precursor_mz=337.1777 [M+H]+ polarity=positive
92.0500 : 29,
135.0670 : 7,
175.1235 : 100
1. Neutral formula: C18H20N6O
2. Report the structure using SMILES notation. C(=O)(Nc1ccnc2ccnn12)C1CCCCN1Cc1cccnc1
3. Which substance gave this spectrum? N-{pyrazolo[1,5-a]pyrimidin-7-yl}-1-[(pyridin-3-yl)methyl]piperidine-2-carboxamide
4. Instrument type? Bruker timsTOF Pro 2
5. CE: 20/40/60 eV combined
6. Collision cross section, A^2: 251.3
